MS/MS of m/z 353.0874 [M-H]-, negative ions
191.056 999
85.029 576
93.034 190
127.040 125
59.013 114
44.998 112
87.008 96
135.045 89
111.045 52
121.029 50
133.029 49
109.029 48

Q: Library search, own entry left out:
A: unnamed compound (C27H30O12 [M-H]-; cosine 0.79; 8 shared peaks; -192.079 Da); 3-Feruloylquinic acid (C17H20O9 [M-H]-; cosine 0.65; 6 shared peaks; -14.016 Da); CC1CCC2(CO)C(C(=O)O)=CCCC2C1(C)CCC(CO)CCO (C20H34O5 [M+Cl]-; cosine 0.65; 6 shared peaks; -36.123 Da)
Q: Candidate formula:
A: C16H18O9
Q: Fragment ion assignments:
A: 191.056 C7H11O6-, 93.034 C6H5O-, 85.029 C4H5O2-
Q: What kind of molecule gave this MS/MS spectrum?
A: Organic oxygen compounds > Organooxygen compounds > Alcohols and polyols
Q: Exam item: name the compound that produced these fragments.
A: 1-Caffeoylquinic acid
Q: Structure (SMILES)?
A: O=C(C=Cc1ccc(O)c(O)c1)OC1(C(=O)O)CC(O)C(O)C(O)C1
Q: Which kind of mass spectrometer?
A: Orbitrap ID-X
Q: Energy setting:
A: NCE 60
